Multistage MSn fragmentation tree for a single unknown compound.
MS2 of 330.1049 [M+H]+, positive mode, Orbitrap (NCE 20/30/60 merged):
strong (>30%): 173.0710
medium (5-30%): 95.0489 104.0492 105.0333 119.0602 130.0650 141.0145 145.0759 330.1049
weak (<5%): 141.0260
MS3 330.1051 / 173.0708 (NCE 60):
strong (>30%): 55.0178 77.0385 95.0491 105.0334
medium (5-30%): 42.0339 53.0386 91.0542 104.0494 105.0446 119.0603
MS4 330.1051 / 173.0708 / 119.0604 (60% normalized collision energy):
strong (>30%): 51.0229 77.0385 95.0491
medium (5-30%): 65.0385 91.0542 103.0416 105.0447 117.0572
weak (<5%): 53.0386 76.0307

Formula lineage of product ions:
C17H14F2N3O2+, minus C7H5F2NO gives C10H9N2O+, minus C3H2O gives C7H7N2+
{"formula": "C17H13F2N3O2", "smiles": "c1(F)cc(C(=O)NCCc2nnc(-c3ccccc3)o2)ccc1F"}
